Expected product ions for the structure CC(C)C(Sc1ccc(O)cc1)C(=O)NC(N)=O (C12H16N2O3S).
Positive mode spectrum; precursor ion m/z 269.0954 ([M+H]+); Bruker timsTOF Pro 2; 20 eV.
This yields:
83.0494:6[C5H7O+] 87.0267:6[C4H7S+] 125.0062:29[C6H5OS+] 139.0226:3[C7H7OS+] 181.0685:100[C10H13OS+]
Collision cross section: 160.7
